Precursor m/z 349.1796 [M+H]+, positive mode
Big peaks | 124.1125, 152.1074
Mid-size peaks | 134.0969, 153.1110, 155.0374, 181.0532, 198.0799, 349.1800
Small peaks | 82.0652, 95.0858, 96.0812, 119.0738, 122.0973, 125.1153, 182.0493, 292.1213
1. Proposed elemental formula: C18H25ClN4O
2. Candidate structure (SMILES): O=C(C1CCN(C2CC2)CC1)N1CCN(c2ncccc2Cl)CC1
3. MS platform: Bruker timsTOF Pro 2
4. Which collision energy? 40 eV
5. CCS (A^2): 184.8
